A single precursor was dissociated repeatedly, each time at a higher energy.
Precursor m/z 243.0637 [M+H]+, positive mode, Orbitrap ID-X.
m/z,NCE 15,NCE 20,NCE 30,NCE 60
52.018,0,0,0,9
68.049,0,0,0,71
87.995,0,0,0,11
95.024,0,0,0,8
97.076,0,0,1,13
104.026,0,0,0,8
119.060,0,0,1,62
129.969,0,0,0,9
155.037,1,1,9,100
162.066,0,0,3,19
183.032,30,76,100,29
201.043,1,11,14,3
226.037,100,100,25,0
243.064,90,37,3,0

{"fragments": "226.037 C9H9ClN3O2+, 201.043 C8H10ClN2O2+, 183.032 C8H8ClN2O+, 162.066 C8H8N3O+, 97.076 C5H9N2+, 68.049 C4H6N+", "formula": "C9H11ClN4O2", "smiles": "C(c1nc(O)nc(O)c1Cl)N1CCCC1=N", "name": "Tipiracil"}
